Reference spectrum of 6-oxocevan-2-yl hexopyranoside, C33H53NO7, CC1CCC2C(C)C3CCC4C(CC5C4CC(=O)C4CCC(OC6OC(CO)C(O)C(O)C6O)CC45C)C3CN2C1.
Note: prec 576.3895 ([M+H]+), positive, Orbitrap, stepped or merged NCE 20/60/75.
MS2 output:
81.0694 3
95.0856 3
98.0960 28
396.3259 8
414.3369 20
576.3891 100
